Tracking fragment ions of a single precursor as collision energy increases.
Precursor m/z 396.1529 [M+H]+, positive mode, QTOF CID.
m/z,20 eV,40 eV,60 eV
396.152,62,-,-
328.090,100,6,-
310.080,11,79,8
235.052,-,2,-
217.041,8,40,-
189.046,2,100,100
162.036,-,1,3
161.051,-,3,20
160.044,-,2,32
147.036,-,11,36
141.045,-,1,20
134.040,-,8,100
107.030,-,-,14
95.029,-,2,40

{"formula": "C22H19F2N3O2", "name": "N-cyclopentyl-N,1-bis(4-fluorophenyl)-4-oxo-1,4-dihydropyridazine-3-carboxamide", "smiles": "O=C(c1nn(-c2ccc(F)cc2)ccc1=O)N(c1ccc(F)cc1)C1CCCC1"}
